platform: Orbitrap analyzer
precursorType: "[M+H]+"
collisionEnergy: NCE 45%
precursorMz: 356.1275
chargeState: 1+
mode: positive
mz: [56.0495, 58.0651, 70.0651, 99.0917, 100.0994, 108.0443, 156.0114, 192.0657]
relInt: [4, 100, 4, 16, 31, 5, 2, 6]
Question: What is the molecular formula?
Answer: C15H21N3O5S
Question: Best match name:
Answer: 4-{4-[(4-methyl-1-piperazinyl)sulfonyl]anilino}-4-oxobutanoic acid
Question: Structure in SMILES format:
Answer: CN1CCN(S(=O)(=O)c2ccc(NC(=O)CCC(=O)O)cc2)CC1
